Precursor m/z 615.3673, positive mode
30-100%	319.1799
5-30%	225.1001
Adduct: [2M+Na]+
Formula: C19H24N2O
Precursor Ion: C38H48N4NaO2+
Smiles: CN(C(=O)CCc1ccc2[nH]ccc2c1)C(C1CC1)C1CC1
Instrument: Bruker timsTOF Pro 2
Collision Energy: 60 eV
Ccs: 233.7
